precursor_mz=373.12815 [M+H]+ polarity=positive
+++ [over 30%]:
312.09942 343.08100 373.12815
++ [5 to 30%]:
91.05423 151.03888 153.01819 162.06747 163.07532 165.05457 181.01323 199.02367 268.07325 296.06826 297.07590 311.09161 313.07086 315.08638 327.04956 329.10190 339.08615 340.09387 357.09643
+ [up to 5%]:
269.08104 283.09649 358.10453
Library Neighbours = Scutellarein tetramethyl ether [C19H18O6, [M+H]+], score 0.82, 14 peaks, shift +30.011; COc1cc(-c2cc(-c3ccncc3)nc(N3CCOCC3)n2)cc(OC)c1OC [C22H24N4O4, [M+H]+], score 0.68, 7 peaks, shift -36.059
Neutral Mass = 372.1209
Candidate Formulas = C20H20O7 (-0.1 ppm), C10H18F2N6O7 (+1.0 ppm), C13H23ClF2N4O2S (+2.8 ppm); 59 CHNOPSFCl formulas within 5 ppm
Formula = C20H20O7
Fragments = 343.08100 C18H15O7+, 329.10190 C18H17O6+, 315.08638 C17H15O6+, 312.09942 C18H16O5+, 153.01819 C7H5O4+
Class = Flavonoids / O-methylated flavonoids
Np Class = Shikimates and Phenylpropanoids; Flavonoids; Flavones
Smiles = COc1ccc(-c2cc(=O)c3c(OC)c(OC)c(OC)cc3o2)cc1OC
Name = Sinensetin
Instrument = Orbitrap ID-X, MSn scans merged into one pseudo-MS2
Collision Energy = NCE 20/40/45/60 merged
